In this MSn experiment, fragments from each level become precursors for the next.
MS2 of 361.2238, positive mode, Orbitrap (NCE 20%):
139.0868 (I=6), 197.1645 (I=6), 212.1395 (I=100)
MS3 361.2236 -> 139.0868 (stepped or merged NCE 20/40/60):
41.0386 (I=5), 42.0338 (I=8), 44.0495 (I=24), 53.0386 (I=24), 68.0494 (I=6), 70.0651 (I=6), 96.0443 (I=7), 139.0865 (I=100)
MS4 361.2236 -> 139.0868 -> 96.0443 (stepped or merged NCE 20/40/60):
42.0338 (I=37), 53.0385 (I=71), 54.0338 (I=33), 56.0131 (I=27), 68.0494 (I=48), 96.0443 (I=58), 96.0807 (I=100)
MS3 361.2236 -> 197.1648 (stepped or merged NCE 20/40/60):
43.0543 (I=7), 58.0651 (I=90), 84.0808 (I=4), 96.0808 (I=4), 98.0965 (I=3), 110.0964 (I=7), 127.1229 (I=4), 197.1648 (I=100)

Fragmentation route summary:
C19H29N4O3+ -(C12H18N2O2)-> C7H11N2O+ -(C2H5N)-> C5H6NO+
1. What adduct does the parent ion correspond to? [M+H]+
2. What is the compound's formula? C19H28N4O3
3. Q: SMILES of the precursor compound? COc1cccc2c1CN(C(=O)NC1CCN(CC(=O)N(C)C)CC1)C2
